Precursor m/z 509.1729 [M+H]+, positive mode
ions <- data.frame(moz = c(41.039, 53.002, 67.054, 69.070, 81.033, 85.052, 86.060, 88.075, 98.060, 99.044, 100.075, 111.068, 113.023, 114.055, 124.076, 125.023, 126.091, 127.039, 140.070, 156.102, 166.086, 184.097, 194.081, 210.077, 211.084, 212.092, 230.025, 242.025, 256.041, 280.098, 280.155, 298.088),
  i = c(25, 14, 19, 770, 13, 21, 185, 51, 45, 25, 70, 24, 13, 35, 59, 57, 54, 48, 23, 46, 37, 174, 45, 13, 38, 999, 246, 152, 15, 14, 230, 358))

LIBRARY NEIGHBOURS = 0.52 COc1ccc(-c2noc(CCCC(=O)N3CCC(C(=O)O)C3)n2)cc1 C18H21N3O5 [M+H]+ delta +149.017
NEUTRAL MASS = 508.1644
FORMULA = C25H27F3N2O4S
SMILES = c1(SCCCCCOc2coc(CN3CCOCC3)cc2=O)ccnc2cc(C(F)(F)F)ccc12
INSTRUMENT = Orbitrap ID-X
COLLISION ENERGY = NCE 45
